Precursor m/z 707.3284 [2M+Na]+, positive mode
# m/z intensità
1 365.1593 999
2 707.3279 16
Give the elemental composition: C18H22N4O3. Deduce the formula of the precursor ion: C36H44N8NaO6+. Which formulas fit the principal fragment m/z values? 365.1593 C18H22N4NaO3+. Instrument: Bruker timsTOF Pro 2. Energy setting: 20/40/60 eV combined. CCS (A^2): 268.7.
